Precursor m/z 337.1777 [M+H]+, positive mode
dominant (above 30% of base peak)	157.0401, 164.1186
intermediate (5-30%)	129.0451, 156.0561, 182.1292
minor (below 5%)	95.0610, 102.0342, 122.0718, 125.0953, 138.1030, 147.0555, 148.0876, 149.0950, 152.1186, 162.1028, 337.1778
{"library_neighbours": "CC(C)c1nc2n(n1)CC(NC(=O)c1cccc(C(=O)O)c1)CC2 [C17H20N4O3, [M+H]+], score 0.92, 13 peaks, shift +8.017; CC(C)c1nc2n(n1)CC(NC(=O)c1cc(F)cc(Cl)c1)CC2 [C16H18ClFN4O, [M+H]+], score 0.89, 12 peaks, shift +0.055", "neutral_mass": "336.1699", "formula": "C18H20N6O", "rdbe": "12", "name": "N-[2-(propan-2-yl)-5H,6H,7H,8H-[1,2,4]triazolo[1,5-a]pyridin-6-yl]quinoxaline-5-carboxamide", "smiles": "CC(C)c1nc2n(n1)CC(NC(=O)c1cccc3nccnc13)CC2", "instrument": "Bruker timsTOF Pro 2", "collision_energy": "40 eV", "ccs": "184.9"}
